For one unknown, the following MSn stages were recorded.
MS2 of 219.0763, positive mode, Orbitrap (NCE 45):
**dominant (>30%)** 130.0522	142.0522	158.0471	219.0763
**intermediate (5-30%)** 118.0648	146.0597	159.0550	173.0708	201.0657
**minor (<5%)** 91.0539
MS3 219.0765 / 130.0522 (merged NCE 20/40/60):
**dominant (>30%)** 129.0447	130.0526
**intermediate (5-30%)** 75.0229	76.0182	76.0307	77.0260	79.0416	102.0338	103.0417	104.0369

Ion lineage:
C11H11N2O3+, minus C3H5O3 gives C8H6N2+
{"adduct": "[M+H]+", "formula": "C11H10N2O3", "smiles": "n1c(C(=O)O)ccn1-c1ccc(OC)cc1", "name": "1-(4-methoxyphenyl)-1H-pyrazole-3-carboxylic acid"}
